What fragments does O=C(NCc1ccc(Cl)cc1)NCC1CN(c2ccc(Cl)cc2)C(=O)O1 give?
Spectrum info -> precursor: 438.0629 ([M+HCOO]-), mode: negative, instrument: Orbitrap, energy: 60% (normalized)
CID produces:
Peak m/z	Abundance %	ion
41.998	64	CNO-
44.998	62	CHO2-
125.016	15	C7H6Cl-
126.011	100	C6H5ClN-
150.011	12
165.022	6
179.037	3	C9H8ClN2-
180.021	13	C9H7ClNO-
181.053	86	C9H10ClN2-
